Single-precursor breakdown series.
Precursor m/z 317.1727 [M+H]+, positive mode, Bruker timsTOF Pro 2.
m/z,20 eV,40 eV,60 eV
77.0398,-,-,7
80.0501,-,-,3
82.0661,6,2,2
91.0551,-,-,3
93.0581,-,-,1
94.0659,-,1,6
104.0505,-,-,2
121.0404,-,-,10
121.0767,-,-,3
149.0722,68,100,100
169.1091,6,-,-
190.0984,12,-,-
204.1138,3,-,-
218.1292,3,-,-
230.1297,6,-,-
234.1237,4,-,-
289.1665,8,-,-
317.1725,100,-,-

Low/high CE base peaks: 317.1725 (C15H21N6O2+) / 149.0722 (C8H9N2O+).
Fragments	190.0984 C10H12N3O+; 149.0722 C8H9N2O+; 121.0404 C6H5N2O+
Formula	C15H20N6O2
Smiles	O=C(c1[nH]nc2c1CCCC2)N1CCC(O)(Cn2ccnn2)C1
Name	1-(4,5,6,7-tetrahydro-2H-indazole-3-carbonyl)-3-[(1H-1,2,3-triazol-1-yl)methyl]pyrrolidin-3-ol
